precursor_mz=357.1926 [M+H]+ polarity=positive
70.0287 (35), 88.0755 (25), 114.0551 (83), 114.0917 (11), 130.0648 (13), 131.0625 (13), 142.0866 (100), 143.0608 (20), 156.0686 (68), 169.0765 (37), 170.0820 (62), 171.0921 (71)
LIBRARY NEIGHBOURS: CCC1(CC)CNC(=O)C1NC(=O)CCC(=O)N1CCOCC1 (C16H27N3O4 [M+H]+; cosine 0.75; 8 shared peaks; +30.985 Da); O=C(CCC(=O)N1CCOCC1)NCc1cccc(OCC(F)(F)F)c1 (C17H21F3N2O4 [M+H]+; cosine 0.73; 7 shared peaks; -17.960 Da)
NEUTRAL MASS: 356.1848
CANDIDATE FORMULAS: C19H24N4O3 (+1.4 ppm), C11H28N6O5S (+3.2 ppm), C14H25ClN8O (+3.8 ppm); 52 CHNOPSFCl formulas within 10 ppm
FORMULA: C19H24N4O3
GROUPS: amide; benzene ring; morpholine; imidazole
NAME: N-[(1-cyclopropyl-1H-1,3-benzodiazol-2-yl)methyl]-4-(morpholin-4-yl)-4-oxobutanamide
SMILES: O=C(CCC(=O)N1CCOCC1)NCc1nc2ccccc2n1C1CC1
INSTRUMENT: Bruker timsTOF Pro 2
COLLISION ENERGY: 60 eV
CCS: 183.1
